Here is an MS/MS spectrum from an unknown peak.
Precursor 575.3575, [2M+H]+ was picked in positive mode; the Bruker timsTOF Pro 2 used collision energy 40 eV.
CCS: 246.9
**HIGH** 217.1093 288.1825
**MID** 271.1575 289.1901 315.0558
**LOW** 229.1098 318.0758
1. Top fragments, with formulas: 288.1825 C15H22N5O+, 271.1575 C15H19N4O+, 229.1098 C12H13N4O+, 217.1093 C11H13N4O+
2. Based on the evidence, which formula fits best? C15H21N5O
3. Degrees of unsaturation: 8
4. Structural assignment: Cc1cc(C(=O)N2CCNC(C)(C)C2)c2cnn(C)c2n1
5. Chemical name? 1-{1,6-dimethyl-1H-pyrazolo[3,4-b]pyridine-4-carbonyl}-3,3-dimethylpiperazine
